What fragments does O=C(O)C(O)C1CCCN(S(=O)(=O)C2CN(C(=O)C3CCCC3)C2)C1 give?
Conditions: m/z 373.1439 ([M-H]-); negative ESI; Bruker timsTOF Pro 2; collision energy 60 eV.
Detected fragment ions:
63.963 7%; 64.970 8%; 83.051 51%; 98.062 3%; 100.077 25%; 110.060 9%; 112.077 100%; 125.096 4%; 138.093 3%; 152.108 28%; 158.082 24%; 167.121 5%
Ion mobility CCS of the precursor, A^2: 186.7
